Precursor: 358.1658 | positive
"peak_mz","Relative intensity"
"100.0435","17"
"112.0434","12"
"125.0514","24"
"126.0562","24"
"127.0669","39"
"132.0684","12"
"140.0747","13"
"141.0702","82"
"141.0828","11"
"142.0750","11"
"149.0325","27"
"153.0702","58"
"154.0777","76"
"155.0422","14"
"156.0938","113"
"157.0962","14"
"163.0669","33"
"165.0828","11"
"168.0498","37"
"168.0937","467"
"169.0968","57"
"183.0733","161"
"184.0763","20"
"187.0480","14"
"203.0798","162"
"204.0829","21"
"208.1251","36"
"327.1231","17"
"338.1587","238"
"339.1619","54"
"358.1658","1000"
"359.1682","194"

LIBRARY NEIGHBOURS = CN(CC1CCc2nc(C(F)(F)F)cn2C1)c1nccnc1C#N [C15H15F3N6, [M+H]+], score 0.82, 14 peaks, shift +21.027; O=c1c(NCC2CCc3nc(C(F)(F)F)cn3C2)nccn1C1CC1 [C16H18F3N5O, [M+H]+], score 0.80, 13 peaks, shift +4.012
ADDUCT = [M+H]+
FORMULA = C16H19F4N5
RDBE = 8
SMILES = CCc1ncnc(N(C)CC2CCc3nc(C(F)(F)F)cn3C2)c1F
INSTRUMENT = Bruker timsTOF Pro 2
COLLISION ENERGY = 20/40/60 eV combined
CCS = 168.2
